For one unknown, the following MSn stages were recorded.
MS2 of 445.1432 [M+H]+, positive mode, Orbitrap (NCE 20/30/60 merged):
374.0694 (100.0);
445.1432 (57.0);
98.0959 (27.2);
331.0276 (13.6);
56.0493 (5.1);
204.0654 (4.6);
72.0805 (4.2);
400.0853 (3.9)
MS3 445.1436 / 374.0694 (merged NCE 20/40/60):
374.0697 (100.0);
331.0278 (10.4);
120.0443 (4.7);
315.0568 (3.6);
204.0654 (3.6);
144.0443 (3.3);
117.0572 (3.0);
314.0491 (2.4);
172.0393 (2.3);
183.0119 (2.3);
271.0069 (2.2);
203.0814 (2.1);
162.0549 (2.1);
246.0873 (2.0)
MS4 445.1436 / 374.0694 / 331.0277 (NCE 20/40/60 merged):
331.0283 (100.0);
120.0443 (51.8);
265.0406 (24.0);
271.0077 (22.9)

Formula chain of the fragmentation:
C22H23ClFN4O3+, minus CH10FNO gives C21H13ClN3O2+, minus C2H5N gives C19H8ClN2O2+
1. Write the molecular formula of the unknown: C22H22ClFN4O3
2. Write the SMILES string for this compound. c12cc(C(=O)OC)ccc1c(=O)n(-c1ccc(F)c(Cl)c1)c(N1CCN(CC)CC1)n2
